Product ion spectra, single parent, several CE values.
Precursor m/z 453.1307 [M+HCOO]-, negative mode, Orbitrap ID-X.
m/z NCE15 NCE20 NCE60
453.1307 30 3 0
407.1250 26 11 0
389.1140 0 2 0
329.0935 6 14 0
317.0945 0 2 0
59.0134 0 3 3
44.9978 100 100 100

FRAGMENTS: 407.1250 C21H24ClO6-, 329.0935 C19H18ClO3-
FORMULA: C21H25ClO6
SMILES: CCOc1ccc(Cc2cc(C3OC(CO)C(O)C(O)C3O)ccc2Cl)cc1
NAME: Dapagliflozin
